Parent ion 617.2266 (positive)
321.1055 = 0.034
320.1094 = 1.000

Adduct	[2M+Na]+
Neutral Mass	297.1176
Formula	C15H17F2NO3
Rdbe	7
Instrument	Bruker timsTOF Pro 2
Collision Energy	20 eV
Ccs	241.9
